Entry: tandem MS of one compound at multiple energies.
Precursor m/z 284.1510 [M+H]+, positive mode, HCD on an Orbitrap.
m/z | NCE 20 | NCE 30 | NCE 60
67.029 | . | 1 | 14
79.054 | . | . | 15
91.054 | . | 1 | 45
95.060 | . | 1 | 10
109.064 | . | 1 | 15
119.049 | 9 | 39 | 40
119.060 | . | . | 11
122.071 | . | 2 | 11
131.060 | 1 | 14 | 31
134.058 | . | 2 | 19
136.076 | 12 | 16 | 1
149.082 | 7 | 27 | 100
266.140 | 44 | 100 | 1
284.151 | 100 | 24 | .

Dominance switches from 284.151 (C15H18N5O+) to 149.082 (C7H9N4+) across the collision energy range.
Give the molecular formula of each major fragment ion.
266.140 C15H16N5+, 149.082 C7H9N4+, 136.076 C8H10NO+, 134.058 C6H6N4+, 119.049 C8H7O+, 91.054 C7H7+, 79.054 C6H7+
What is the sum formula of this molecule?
C15H17N5O
Write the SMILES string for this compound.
n1(C)nc(CC)c2c(NC(=O)c3ccc(C)cc3)[nH]nc21
